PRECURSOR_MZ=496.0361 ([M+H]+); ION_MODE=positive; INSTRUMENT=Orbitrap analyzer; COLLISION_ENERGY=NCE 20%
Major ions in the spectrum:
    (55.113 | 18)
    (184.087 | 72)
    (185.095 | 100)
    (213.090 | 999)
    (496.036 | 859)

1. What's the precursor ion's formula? C16H11F9N3O3S+
2. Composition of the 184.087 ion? C11H10N3+
3. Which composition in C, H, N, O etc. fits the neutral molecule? C16H10F9N3O3S
4. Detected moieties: benzene ring; trifluoromethyl
5. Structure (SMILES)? C(F)(F)(C(F)(F)F)C(F)(F)C(F)(F)S(=O)(=O)OC1=CCc2nnc(C)n2-c2ccccc21
